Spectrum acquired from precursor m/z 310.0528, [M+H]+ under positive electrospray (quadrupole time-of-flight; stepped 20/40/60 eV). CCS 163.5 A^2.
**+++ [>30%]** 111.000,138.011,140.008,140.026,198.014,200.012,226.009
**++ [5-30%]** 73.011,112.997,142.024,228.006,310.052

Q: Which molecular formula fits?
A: C12H12ClN5OS
Q: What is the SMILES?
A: Cn1nnnc1SC1CCN(c2ccccc2Cl)C1=O
Q: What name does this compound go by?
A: 1-(2-chlorophenyl)-3-[(1-methyl-1H-1,2,3,4-tetrazol-5-yl)sulfanyl]pyrrolidin-2-one
